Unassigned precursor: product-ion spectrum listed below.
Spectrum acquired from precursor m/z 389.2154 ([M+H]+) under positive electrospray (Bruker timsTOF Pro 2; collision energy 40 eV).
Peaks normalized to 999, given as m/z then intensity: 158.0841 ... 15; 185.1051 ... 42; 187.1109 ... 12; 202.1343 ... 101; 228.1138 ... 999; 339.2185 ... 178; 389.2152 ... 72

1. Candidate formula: C21H26F2N4O
2. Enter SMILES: Cc1nccn1-c1ccc(C(C)NC(=O)NC2CCC3(CC2)CC3(F)F)cc1
